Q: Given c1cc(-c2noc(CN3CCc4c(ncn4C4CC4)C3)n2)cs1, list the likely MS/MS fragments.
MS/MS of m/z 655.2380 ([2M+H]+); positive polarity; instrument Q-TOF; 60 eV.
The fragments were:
# weak, below 5%
178.1223
# medium, 5-30%
194.0397 [C8H8N3OS+]
# strong, above 30% of base peak
176.1202,135.0928 [C8H11N2+]
